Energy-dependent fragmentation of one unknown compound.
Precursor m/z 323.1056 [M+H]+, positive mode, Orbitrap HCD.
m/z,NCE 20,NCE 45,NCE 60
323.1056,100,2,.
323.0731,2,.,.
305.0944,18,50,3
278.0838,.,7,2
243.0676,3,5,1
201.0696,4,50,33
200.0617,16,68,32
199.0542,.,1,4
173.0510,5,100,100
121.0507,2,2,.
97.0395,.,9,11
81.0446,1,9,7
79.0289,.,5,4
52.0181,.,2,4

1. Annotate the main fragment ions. 305.0944 C16H10FN6+; 200.0617 C11H7FN3+
2. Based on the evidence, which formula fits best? C16H11FN6O
3. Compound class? Benzodiazines
4. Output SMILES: O=C(NNc1nc2cc(F)ccc2n2cccc12)c1cnccn1
